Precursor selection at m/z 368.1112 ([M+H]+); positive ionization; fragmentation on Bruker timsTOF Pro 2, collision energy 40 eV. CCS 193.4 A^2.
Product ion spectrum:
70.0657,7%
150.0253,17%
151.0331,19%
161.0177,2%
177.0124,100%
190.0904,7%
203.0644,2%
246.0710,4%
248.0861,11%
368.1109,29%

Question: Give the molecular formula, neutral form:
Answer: C16H21N3O3S2
Question: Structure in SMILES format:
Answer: O=S(=O)(CCCC)N1CCCC1C(=O)Nc1ccc2ncsc2c1
